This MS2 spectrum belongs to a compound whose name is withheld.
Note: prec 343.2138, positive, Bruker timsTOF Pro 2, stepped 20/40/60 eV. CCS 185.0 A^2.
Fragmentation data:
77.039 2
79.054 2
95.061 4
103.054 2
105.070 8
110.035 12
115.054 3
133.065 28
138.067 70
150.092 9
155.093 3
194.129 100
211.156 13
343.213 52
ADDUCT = [M+H]+
FRAGMENTS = 211.156 C10H19N4O+; 194.129 C10H16N3O+; 150.092 C9H12NO+; 138.067 C6H8N3O+; 133.065 C9H9O+
DIAGNOSTIC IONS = 77.039 = phenyl
FORMULA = C19H26N4O2
RDBE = 9
SMILES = CCc1c(NC(=O)NC2c3ccccc3CC2O)cnn1CC(C)C
